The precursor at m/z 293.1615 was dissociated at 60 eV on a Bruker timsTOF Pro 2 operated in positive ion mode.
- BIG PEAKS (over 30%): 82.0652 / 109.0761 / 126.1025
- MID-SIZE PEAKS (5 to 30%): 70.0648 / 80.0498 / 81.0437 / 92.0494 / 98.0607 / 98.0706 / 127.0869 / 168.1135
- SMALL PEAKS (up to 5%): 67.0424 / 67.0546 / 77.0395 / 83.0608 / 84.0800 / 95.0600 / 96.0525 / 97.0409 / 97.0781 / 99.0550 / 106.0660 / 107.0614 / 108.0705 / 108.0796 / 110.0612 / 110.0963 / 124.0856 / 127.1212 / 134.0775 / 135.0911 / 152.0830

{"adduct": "[M+H]+", "candidate_formulas": "C14H20N4O3 (+2.3 ppm), C14H28O2S2 (+3.9 ppm), C13H24O7 (+6.9 ppm), C14H20F4N2 (-7.0 ppm), C11H24N4O3S (-9.2 ppm); 14 CHNOPSFCl formulas within 10 ppm", "formula": "C14H20N4O3", "precursor_ion": "C14H21N4O3+", "diagnostic_ions": "84.0800 = tetrahydropyridinium (piperidine type), 70.0648 = pyrrolinium (proline/pyrrolidine immonium)", "smiles": "C1C(C(=O)N2CCC(c3noc(C)n3)CC2)CC(=O)N1C"}
